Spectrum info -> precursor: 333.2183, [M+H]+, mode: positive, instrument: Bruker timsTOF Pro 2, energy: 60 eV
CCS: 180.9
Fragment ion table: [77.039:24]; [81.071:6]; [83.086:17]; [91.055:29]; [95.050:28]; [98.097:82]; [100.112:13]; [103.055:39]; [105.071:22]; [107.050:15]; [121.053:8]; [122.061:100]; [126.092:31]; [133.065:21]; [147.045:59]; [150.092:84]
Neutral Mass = 332.2100
Precursor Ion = C19H29N2O3+
Formula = C19H28N2O3
Groups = amide; benzene ring; piperidine
Smiles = CCOc1ccccc1C(CC(=O)N1CCCCC1C)NC(C)=O
